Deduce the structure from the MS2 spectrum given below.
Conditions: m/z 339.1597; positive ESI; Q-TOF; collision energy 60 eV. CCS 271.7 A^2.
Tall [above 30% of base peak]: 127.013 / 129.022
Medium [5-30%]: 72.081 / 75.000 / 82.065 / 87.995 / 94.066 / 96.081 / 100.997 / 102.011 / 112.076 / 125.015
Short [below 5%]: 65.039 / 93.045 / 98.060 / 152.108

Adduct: [M+H]+
Neutral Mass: 338.1510
Precursor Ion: C16H24ClN4O2+
Fragments: 129.022 C5H6ClN2+; 96.081 C6H10N+; 82.065 C5H8N+
Formula: C16H23ClN4O2
Rdbe: 7
Groups: amide; piperidine; pyrrolidine; pyrazole; aryl chloride
Smiles: Cc1c(Cl)cnn1CC(=O)N1CCC(C(=O)N2CCCC2)CC1
